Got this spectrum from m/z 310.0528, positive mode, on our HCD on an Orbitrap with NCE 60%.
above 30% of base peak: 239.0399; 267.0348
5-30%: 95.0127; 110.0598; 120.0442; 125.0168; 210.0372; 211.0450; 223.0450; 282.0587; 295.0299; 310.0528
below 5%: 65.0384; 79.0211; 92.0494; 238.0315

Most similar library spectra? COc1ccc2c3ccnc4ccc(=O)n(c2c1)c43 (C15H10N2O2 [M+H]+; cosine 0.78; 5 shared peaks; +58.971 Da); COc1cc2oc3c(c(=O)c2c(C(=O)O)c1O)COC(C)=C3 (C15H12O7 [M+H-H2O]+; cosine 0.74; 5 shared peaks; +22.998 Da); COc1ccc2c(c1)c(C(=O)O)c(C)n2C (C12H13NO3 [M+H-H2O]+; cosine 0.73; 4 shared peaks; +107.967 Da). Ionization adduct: [M+H]+. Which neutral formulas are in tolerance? C9H15N3O5S2 (+0.7 ppm), C17H11NO3S (-1.4 ppm), C10H8FN7O2S (+3.6 ppm); 30 CHNOPSFCl formulas within 5 ppm. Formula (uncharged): C17H11NO3S. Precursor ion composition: C17H12NO3S+. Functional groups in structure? methoxy, benzene ring, thiazole. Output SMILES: COc1ccc2oc(=O)c(-c3nc4ccccc4s3)cc2c1. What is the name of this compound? 3-(2-Benzothiazolyl)-6-methoxycoumarin.
